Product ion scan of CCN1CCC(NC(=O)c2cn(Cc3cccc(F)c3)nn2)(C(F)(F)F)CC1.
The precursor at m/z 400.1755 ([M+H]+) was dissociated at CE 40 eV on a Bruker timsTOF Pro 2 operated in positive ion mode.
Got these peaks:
strong (>30%): 109.0455 166.0844 223.1054
medium (5-30%): 152.0689 153.0762 178.0840 180.0998 192.0999
CCS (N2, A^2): 198.4
